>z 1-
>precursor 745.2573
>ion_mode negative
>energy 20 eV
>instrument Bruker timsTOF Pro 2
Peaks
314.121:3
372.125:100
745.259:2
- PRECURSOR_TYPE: [2M-H]-
- Determine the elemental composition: C20H20FNO5
